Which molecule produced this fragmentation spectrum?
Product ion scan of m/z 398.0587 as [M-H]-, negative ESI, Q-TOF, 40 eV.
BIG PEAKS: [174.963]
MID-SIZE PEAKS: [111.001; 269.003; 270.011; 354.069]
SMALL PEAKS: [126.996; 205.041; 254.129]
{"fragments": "354.069 C15H17ClN3O3S-, 270.011 C10H9ClN3O2S-, 174.963 C6H4ClO2S-, 111.001 C6H4Cl-", "formula": "C16H18ClN3O5S", "rdbe": "9", "groups": "carboxylic acid; aniline nitrogen; sulfonamide; benzene ring; pyrazole; aryl chloride", "smiles": "Cc1c(NS(=O)(=O)c2ccc(C(=O)O)cc2Cl)cnn1C1CCOCC1"}
